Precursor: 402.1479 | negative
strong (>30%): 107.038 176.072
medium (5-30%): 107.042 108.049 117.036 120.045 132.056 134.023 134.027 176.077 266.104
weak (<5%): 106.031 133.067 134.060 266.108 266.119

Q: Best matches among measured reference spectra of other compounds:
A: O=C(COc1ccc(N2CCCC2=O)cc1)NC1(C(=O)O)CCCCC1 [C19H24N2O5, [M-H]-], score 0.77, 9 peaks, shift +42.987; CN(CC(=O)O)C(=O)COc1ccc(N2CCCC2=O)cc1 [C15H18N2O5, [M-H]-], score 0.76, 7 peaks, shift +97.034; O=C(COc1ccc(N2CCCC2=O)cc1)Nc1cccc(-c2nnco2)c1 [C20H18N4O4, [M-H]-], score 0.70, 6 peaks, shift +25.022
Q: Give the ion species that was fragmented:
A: [M+CH3COO]-
Q: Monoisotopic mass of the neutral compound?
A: 343.1354
Q: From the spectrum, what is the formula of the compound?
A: C18H21N3O2S
Q: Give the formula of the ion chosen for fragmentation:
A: C20H24N3O4S-
Q: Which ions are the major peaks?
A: 176.072 C10H10NO2-, 134.060 C8H8NO-, 133.067 C9H9O-, 117.036 C8H5O-
Q: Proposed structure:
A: Cc1csc(C(C)NC(=O)c2oc3ccccc3c2CN(C)C)n1
Q: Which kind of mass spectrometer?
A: Bruker timsTOF Pro 2
Q: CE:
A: 60 eV
Q: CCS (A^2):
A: 213.6
